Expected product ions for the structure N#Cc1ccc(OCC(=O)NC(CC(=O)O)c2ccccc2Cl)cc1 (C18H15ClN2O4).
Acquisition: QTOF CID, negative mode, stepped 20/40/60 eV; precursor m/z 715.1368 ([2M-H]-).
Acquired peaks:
medium (5-30%): 117.046, 118.030 [C7H4NO-], 175.052 [C9H7N2O2-] | strong (30-100%): 357.065 [C18H14ClN2O4-]
